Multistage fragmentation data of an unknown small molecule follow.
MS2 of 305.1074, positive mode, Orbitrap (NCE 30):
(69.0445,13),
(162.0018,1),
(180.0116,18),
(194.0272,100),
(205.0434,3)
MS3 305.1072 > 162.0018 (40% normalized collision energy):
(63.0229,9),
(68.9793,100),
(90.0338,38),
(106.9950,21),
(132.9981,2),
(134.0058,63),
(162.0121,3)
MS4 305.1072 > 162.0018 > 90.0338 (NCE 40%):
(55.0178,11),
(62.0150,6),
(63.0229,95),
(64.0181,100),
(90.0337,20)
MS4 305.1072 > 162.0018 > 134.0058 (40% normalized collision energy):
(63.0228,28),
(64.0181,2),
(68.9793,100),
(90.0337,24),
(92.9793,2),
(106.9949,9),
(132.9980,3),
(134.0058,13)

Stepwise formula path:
C14H17N4O2S+ -(C6H13N3O)-> C8H4NOS+ -(CO)-> C7H4NS+
ADDUCT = [M+H]+
FORMULA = C14H16N4O2S
SMILES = COC(=O)c1cc2cc(CNCCn3ccnc3)sc2[nH]1
